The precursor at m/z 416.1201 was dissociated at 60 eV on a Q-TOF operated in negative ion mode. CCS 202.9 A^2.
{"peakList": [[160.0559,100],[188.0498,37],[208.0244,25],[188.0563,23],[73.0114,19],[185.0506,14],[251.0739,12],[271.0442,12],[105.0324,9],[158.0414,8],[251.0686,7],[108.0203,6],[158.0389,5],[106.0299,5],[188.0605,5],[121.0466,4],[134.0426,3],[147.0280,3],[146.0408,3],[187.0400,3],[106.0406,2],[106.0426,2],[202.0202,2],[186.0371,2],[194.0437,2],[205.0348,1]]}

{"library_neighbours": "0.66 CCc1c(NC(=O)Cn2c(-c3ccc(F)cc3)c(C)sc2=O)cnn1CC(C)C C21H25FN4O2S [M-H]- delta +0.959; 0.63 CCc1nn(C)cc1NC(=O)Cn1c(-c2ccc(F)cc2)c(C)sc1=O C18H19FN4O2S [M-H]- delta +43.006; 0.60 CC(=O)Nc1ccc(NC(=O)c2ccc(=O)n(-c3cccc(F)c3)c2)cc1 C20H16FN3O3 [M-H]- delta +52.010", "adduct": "[M-H]-", "neutral_mass": "417.1271", "formula": "C19H20FN5O3S", "fragments": "208.0244 C10H7FNOS-, 108.0203 C4H2N3O-", "rdbe": "12", "smiles": "O=C(Cn1ccc(NC(=O)Cn2c(-c3ccc(F)cc3)c(C)sc2=O)n1)N(C)C"}
